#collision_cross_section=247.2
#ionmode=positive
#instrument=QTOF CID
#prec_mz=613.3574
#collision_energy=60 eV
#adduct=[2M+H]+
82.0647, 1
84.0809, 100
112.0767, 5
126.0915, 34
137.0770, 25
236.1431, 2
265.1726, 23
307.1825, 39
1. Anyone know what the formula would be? C17H23FN2O2
2. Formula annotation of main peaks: 126.0915 C7H12NO+, 112.0767 C6H10NO+, 84.0809 C5H10N+
3. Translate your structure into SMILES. CC(=O)N1CCC(C)(C(=O)NCCc2ccc(F)cc2C)C1
